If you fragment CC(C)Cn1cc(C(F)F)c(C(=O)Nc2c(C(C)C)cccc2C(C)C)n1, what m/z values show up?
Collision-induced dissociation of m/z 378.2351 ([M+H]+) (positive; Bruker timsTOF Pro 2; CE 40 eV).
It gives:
m/e | 145.0214 | 198.0670 | 201.0838 | 218.0727 | 240.1140 | 254.1296 | 274.1356 | 278.1653 | 296.1766 | 316.1817
rel. int. | 3 | 39 | 4 | 2 | 21 | 100 | 43 | 3 | 39 | 7
ion | C5H3F2N2O+ | - | C9H11F2N2O+ | - | - | - | C15H17FN3O+ | - | C18H22N3O+ | C18H23FN3O+
